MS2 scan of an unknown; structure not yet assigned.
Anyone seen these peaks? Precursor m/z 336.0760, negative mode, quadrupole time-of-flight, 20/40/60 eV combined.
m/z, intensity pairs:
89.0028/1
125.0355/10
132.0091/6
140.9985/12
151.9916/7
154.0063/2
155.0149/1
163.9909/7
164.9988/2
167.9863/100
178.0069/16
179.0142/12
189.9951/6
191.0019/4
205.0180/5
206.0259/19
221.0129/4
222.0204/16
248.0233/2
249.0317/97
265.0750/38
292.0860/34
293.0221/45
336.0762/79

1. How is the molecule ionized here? [M-H]-
2. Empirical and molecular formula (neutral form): C15H16ClN3O4
3. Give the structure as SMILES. CCCOc1ccc(NC(=O)c2cc(C(=O)O)nn2C)cc1Cl
4. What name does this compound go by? 5-[(3-chloro-4-propoxyphenyl)carbamoyl]-1-methyl-1H-pyrazole-3-carboxylic acid
